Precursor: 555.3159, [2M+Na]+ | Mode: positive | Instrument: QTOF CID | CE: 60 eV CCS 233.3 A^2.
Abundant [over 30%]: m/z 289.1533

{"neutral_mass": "266.1630", "formula": "C14H22N2O3"}
